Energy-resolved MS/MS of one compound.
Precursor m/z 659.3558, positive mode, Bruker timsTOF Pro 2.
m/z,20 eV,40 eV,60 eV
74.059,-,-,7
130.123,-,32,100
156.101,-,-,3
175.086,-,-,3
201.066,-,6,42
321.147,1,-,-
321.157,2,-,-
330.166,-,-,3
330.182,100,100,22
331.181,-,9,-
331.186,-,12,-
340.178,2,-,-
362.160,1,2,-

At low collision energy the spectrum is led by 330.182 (C18H24N3O3+); at high energy, 130.123 (C7H16NO+) takes over.
The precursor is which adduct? [2M+H]+. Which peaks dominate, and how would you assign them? 330.182 C18H24N3O3+; 201.066 C11H9N2O2+; 130.123 C7H16NO+. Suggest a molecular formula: C18H23N3O3. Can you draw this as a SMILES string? c1cccc2c(CNC(=O)N3CCOC(CCC)C3)cc(=O)[nH]c12. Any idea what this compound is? N-[(2-oxo-1,2-dihydroquinolin-4-yl)methyl]-2-propylmorpholine-4-carboxamide.
